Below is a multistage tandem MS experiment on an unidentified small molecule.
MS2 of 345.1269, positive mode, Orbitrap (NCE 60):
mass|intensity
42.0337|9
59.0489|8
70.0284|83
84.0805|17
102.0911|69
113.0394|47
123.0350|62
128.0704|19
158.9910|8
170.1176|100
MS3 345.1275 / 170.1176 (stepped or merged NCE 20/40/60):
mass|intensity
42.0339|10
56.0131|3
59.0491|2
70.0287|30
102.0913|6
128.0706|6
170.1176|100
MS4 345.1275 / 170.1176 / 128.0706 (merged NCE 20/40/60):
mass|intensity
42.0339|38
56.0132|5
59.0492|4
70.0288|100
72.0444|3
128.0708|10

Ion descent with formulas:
C15H22FN2O4S+, minus C6H6FNO2S gives C9H16NO2+, minus C3H6 gives C6H10NO2+
ADDUCT	[M+H]+
FORMULA	C15H21FN2O4S
SMILES	CC1CN(C(=O)CCCNS(=O)(=O)c2ccc(F)cc2)CCO1
